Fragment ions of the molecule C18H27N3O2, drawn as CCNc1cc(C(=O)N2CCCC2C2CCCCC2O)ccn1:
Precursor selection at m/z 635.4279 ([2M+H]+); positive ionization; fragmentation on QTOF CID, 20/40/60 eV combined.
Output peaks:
318.216	100
300.209	14
Collision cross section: 259.6
